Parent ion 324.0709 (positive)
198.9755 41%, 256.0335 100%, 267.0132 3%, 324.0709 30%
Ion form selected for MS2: [M+H]+. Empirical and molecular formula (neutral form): C14H18BrN3O. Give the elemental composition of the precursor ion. C14H19BrN3O+. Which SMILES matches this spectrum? COc1ccc(Br)cc1CNCCCn1ccnc1. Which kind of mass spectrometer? Orbitrap ID-X. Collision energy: NCE 20%.
